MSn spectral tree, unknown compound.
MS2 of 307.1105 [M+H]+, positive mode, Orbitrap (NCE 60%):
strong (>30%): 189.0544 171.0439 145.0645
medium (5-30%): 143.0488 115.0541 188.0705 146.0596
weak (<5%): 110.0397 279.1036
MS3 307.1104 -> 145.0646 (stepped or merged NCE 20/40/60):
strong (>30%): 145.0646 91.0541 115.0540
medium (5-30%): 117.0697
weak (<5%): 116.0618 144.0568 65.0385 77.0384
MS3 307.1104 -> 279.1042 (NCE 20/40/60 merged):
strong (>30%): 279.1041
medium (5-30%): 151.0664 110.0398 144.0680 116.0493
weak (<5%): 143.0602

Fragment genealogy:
C15H19N2O3S+ -(C5H10N2O2S)-> C10H9O+
C15H19N2O3S+ -(N2)-> C15H19O3S+
Q: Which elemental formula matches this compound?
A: C15H18N2O3S
Q: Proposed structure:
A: CC(C)OC(=O)C1C2NC(=S)NC1(C)Oc1ccccc12
